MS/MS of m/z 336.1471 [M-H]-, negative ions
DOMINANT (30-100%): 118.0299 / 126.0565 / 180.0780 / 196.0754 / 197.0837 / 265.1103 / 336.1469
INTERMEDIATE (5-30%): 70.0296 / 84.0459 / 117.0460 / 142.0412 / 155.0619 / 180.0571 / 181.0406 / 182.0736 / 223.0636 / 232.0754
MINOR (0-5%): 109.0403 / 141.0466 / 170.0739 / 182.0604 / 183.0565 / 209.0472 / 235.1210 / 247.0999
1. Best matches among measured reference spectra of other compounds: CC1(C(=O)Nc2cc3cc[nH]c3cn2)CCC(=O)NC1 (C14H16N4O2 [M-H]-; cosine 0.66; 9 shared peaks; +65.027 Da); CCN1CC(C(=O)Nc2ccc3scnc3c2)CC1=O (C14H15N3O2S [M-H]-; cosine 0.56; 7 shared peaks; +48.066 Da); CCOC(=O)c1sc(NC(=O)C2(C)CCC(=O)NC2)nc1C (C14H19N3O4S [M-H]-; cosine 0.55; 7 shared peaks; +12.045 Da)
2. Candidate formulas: C18H19N5O2 (+1.5 ppm), C10H23F4N5OS (-4.7 ppm), C13H19F4N5O (+5.3 ppm), C9H22F3N5O5 (-8.7 ppm), C12H23F4NO5 (+9.3 ppm); 38 CHNOPSFCl formulas within 10 ppm
3. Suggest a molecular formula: C18H19N5O2
4. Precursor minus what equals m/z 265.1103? C3H5NO
5. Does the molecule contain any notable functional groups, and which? amide, lactam, nitrile, benzene ring, pyrazole
6. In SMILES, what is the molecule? Cc1cc(NC(=O)C2(C)CCC(=O)NC2)nn1-c1cccc(C#N)c1
7. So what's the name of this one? N-[1-(3-cyanophenyl)-5-methyl-1H-pyrazol-3-yl]-3-methyl-6-oxopiperidine-3-carboxamide
8. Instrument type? Bruker timsTOF Pro 2
9. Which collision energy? 40 eV
10. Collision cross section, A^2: 192.7
